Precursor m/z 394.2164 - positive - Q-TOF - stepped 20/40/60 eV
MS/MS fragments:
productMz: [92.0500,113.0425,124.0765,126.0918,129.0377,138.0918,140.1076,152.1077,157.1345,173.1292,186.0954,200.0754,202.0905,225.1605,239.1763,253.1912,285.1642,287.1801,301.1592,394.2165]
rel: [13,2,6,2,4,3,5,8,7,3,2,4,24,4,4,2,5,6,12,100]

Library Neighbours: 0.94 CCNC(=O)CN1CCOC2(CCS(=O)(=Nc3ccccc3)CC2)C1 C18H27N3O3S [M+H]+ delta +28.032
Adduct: [M+H]+
Candidate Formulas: C20H31N3O3S (+1.3 ppm), C21H32NO4P (+5.7 ppm), C15H29ClFN7O2 (+9.1 ppm); 59 CHNOPSFCl formulas within 10 ppm
Formula: C20H31N3O3S
Smiles: CC(C)CNC(=O)CN1CCOC2(CCS(=O)(=Nc3ccccc3)CC2)C1
